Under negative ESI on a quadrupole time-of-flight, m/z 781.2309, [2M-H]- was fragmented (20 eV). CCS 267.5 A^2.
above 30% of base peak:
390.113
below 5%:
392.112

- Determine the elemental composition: C18H21N3O5S
- What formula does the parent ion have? C36H41N6O10S2-
